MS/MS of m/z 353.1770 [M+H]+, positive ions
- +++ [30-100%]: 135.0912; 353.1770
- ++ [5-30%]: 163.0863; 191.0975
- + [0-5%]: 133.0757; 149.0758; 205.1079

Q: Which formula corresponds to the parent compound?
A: C20H21FN4O
Q: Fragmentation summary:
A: 191.0975 C11H12FN2+, 163.0863 C9H11N2O+, 135.0912 C8H11N2+
Q: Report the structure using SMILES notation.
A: Cc1ccc(F)cc1C1(c2noc(C3CCc4cnn(C)c4C3)n2)CC1
Q: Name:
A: 6-{3-[1-(5-fluoro-2-methylphenyl)cyclopropyl]-1,2,4-oxadiazol-5-yl}-1-methyl-4,5,6,7-tetrahydro-1H-indazole
Q: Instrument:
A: Orbitrap ID-X
Q: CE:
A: 20% (normalized)
